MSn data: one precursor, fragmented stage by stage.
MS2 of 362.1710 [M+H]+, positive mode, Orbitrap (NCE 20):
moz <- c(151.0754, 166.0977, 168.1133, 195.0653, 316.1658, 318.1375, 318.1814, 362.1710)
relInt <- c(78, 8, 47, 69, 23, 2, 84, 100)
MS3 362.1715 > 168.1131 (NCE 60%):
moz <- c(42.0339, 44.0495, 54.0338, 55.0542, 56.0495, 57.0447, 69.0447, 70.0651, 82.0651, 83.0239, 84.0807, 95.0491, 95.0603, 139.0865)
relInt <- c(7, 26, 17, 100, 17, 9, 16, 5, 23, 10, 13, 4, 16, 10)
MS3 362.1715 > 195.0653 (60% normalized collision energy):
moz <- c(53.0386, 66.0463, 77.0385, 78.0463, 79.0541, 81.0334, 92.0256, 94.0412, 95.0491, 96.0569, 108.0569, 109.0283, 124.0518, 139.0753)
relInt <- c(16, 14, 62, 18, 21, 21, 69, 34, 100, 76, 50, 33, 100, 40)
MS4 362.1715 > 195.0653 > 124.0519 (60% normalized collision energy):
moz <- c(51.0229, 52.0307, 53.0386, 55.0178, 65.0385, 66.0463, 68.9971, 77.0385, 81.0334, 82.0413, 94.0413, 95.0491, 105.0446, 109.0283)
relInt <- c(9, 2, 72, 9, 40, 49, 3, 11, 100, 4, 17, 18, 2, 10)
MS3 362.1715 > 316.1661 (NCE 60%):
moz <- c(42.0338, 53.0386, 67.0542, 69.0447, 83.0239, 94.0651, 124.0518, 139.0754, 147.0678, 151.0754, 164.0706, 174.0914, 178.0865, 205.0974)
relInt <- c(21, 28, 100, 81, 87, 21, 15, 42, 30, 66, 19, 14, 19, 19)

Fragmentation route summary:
C18H24N3O5+ -(C10H10O4)-> C8H14N3O+
C18H24N3O5+ -(C8H13N3O)-> C10H11O4+ -(C3H3O2)-> C7H8O2+
C18H24N3O5+ -(CH2O2)-> C17H22N3O3+
- From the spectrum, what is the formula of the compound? C18H23N3O5
- What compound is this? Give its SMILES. C(=O)(O)C(c1cc(OC)cc(OC)c1)N1CCCC(c2nc(C)no2)C1
